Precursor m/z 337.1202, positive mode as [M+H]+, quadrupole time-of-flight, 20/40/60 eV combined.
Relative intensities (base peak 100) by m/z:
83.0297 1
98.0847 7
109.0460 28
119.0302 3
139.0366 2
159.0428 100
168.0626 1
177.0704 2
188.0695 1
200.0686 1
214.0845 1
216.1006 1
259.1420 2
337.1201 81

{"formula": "C14H19F3N2O2S", "smiles": "CS(=O)(=O)N1CCCN(Cc2ccccc2C(F)(F)F)CC1"}
